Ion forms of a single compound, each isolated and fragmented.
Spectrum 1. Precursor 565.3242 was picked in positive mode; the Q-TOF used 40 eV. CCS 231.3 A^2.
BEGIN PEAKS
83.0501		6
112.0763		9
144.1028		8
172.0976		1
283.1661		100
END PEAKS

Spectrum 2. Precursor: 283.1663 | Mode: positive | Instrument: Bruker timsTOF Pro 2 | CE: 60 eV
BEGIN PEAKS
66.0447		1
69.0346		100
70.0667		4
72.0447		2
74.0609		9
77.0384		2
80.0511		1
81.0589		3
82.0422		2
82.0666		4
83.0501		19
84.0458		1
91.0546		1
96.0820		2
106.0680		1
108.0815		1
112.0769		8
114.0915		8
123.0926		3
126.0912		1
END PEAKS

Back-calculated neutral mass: 282.1585 from 565.3242 as [2M+H]+; 282.1590 from 283.1663 as [M+H]+.
1. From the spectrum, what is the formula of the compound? C14H22N2O4
2. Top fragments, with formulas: from the [M+H]+ precursor, 114.0915 C6H12NO+, 112.0769 C6H10NO+, 83.0501 C5H7O+, 74.0609 C3H8NO+, 69.0346 C4H5O+
3. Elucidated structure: CC1CC(=O)NC(C(=O)N2CCOC3(CCOC3)C2)C1
